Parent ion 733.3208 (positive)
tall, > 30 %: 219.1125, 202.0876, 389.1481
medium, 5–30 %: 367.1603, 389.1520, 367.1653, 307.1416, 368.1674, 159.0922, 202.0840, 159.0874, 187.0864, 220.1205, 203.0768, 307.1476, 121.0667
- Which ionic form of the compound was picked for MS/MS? [2M+H]+
- Neutral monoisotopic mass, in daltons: 366.1580
- Formula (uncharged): C21H22N2O4
- Can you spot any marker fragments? 159.0922 = tryptophan immonium
- Functional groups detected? ester, amide, phenol, methoxy, benzene ring, indole
- What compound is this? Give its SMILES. COC(=O)C(Cc1c[nH]c2ccccc12)NC(=O)CCc1ccccc1O
- Instrument: Bruker timsTOF Pro 2
- CE: 40 eV
- Collision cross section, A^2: 264.5
